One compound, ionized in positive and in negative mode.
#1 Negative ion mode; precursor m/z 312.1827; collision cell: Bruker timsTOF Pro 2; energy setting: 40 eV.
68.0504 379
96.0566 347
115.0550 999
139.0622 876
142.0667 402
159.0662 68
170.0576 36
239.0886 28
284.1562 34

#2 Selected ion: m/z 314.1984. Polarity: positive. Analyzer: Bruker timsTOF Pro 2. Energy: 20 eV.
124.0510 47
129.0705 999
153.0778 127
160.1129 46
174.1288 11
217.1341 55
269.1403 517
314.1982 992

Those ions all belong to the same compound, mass 313.1900 from 312.1827 as [M-H]-; 313.1911 from 314.1984 as [M+H]+.
Q: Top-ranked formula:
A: C17H23N5O
Q: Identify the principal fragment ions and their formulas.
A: from the [M+H]+ precursor, 269.1403 C15H17N4O+; 217.1341 C13H17N2O+; 153.0778 C6H9N4O+; 129.0705 C10H9+; 124.0510 C5H6N3O+
Q: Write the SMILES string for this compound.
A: c1(C(=O)NCC2(N(C)C)Cc3ccccc3C2)cnnn1CC
